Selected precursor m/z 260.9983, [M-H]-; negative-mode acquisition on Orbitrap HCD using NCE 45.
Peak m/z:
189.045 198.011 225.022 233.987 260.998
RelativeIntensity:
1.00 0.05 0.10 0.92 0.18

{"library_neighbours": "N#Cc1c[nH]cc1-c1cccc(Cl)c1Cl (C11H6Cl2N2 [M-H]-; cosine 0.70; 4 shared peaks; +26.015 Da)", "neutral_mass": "262.0065", "formula": "C13H8Cl2N2", "fragments": "233.987 C12H6Cl2N-, 225.022 C13H6ClN2-, 189.045 C13H5N2-", "neutral_losses": "CHN (hydrogen cyanide) to 233.987; ClH (hydrogen chloride) to 225.022", "groups": "nitrile, benzene ring, aryl chloride", "smiles": "N#CC(=Cc1ccc[nH]1)c1ccc(Cl)c(Cl)c1", "name": "ANI-7"}
